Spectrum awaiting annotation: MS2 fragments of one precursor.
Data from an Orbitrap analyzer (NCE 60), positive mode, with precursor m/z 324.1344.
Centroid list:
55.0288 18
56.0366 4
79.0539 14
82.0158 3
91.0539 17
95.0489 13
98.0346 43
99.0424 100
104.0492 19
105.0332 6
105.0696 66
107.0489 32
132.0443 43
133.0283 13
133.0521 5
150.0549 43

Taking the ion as [M+H]+, the neutral mass is 324.1344 - 1.0073 = 323.1271 Da.
The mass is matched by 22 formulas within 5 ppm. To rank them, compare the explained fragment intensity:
C18H17N3O3 +0.4 ppm, 100%
C13H18ClN7O +3.1 ppm, 100%
C15H18FN3O4 -3.1 ppm, 100%
C12H18N7O2P +3.6 ppm, 100%
Coverage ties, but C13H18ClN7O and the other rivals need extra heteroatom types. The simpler C18H17N3O3 is right (+0.4 ppm; RDBE 12).
Assigned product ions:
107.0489 C7H7O+, loss of C11H11N3O2
105.0696 C8H9+, loss of C10H9N3O3
99.0424 C3H5N3O+, loss of C15H13O2
98.0346 C3H4N3O+, loss of C15H14O2
91.0539 C7H7+, loss of C11H11N3O3; benzyl/tropylium
79.0539 C6H7+, loss of C12H11N3O3
55.0288 C2H3N2+, loss of C16H15NO3
Cleaved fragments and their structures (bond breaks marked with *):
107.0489 *COc1ccccc1
105.0696 *CCc1ccccc1
99.0424 *Cc1nnc(N*)o1
98.0346 *Cc1nnc(N*)o1
Match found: C18H17N3O3 / c1ccc(CCC(=O)Nc2nnc(COc3ccccc3)o2)cc1
